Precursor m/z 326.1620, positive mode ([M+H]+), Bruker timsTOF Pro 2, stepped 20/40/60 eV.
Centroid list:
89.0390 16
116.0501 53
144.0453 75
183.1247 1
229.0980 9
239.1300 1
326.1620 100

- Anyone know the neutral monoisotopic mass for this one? 325.1539
- Ion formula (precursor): C17H20N5O2+
- MS2 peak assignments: 144.0453 C9H6NO+, 116.0501 C8H6N+, 89.0390 C7H5+
- What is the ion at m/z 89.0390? C7H5+
- Proposed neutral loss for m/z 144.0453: C8H14N4O
- Empirical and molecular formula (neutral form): C17H19N5O2
- What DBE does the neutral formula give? 11
- Annotated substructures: amide, nitrile, benzene ring, morpholine
- Structure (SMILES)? CCn1cnnc1C1CN(C(=O)c2ccc(C#N)cc2C)CCO1
